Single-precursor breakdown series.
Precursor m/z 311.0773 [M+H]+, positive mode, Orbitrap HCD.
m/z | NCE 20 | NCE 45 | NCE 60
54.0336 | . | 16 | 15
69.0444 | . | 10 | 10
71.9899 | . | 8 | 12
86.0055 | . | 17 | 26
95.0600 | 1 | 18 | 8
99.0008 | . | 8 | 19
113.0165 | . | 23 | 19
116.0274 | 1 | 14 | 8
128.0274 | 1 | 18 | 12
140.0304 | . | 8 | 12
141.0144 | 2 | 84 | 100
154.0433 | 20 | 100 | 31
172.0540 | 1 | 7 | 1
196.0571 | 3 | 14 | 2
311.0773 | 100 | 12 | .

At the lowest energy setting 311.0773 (C13H13F2N4OS+) is the base peak; at the highest, 141.0144 (C7H3F2O+) is.
1. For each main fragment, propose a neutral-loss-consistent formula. 196.0571 C10H8F2NO+; 154.0433 C6H8N3S+; 141.0144 C7H3F2O+; 140.0304 C7H4F2N+; 128.0274 C4H6N3S+; 116.0274 C3H6N3S+; 113.0165 C4H5N2S+; 99.0008 C3H3N2S+
2. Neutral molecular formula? C13H12F2N4OS
3. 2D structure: Fc1cccc(F)c1C(=O)NC1CN(c2nnc(C)s2)C1
4. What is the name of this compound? 2,6-Difluoro-N-[1-(5-methyl-1,3,4-thiadiazol-2-yl)azetidin-3-yl]benzamide
